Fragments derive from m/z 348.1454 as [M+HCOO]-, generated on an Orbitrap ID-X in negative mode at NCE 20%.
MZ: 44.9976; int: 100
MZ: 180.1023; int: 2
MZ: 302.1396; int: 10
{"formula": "C17H21NO4", "groups": "amide, alcohol, benzene ring", "smiles": "C1CC=CCC1C(=O)NCC(C)(O)c1ccc2c(c1)OCO2", "name": "N-(2-(benzo[d][1,3]dioxol-5-yl)-2-hydroxypropyl)cyclohex-3-enecarboxamide"}
